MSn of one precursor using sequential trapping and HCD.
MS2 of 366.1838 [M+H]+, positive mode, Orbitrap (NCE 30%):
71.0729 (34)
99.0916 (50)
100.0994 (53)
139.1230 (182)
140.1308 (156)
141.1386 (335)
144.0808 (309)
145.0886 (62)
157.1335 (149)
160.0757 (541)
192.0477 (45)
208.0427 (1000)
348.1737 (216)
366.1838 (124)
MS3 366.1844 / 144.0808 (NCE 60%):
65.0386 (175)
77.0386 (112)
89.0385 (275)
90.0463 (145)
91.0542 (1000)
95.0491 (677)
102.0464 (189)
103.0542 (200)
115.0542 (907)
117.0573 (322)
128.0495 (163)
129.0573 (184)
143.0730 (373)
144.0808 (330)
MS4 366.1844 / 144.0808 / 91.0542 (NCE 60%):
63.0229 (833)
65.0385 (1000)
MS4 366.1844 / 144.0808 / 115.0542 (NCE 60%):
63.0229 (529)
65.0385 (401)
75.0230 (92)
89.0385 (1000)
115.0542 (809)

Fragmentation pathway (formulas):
C18H28N3O3S+, minus C8H18N2O3S gives C10H10N+, minus C3H3N gives C7H7+
C18H28N3O3S+, minus C8H18N2O3S gives C10H10N+, minus CH3N gives C9H7+
Which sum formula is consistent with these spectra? C18H27N3O3S
Structure, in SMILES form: Cc1c(S(=O)(=O)N2CCN(CC(C)(C)O)CC2)c2ccccc2n1C
